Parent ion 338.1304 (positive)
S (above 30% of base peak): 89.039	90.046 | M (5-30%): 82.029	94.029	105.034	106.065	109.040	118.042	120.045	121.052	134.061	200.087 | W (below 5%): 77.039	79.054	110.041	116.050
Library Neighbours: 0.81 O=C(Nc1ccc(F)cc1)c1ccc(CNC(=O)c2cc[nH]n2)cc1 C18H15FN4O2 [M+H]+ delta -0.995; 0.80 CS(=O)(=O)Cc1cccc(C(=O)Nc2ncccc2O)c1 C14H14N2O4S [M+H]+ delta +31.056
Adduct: [M+H]+
Formula: C19H16FN3O2
Fragments: 200.087 C13H11FN+; 109.040 C5H5N2O+; 105.034 C7H5O+; 94.029 C5H4NO+; 89.039 C7H5+
Diagnostic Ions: 105.034 = benzoyl, 77.039 = phenyl
Smiles: O=C(Nc1ccc(F)cc1)c1ccc(CNC(=O)c2ccc[nH]2)cc1
Instrument: Bruker timsTOF Pro 2
Collision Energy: 60 eV
Ccs: 189.3
